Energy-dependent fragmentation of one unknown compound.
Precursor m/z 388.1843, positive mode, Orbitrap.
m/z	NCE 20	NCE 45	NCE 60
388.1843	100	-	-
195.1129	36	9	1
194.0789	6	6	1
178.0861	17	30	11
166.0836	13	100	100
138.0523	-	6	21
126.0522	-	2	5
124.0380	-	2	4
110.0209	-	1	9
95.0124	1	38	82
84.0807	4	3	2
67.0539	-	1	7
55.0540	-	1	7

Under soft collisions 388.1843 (C18H25F3N3O3+) leads; under hard collisions 166.0836 (C7H11F3N+) leads.
- Precursor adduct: [M+H]+
- Assign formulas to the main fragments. 195.1129 C10H15N2O2+, 178.0861 C10H12NO2+, 166.0836 C7H11F3N+, 138.0523 C5H7F3N+, 95.0124 C5H3O2+
- Molecular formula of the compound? C18H24F3N3O3
- Translate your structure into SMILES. C(N1CCCC(C(=O)NC2CCN(C(=O)c3ccoc3)CC2)C1)C(F)(F)F
